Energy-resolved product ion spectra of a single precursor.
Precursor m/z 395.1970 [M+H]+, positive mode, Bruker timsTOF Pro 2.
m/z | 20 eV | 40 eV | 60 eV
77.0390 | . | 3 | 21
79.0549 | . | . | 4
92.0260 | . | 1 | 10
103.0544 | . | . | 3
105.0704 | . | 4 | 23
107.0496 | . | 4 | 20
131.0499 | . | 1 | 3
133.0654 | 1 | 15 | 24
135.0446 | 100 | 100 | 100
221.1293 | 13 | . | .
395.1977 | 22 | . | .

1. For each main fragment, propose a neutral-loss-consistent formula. 221.1293 C12H17N2O2+; 135.0446 C8H7O2+; 133.0654 C9H9O+; 107.0496 C7H7O+; 105.0704 C8H9+; 92.0260 C6H4O+; 77.0390 C6H5+
2. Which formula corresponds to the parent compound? C23H26N2O4
3. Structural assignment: COc1ccc(C(=O)N2CCN(C(=O)CC3CCOc4ccccc43)CC2)cc1
